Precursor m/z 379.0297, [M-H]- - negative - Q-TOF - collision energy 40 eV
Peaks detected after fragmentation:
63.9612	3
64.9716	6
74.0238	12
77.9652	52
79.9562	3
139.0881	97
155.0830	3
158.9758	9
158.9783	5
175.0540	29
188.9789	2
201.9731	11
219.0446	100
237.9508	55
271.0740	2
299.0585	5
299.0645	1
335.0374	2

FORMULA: C14H18Cl2N2O4S
SMILES: Cc1ccc(Cl)c(S(=O)(=O)NC2CCN(CC(=O)O)CC2)c1Cl
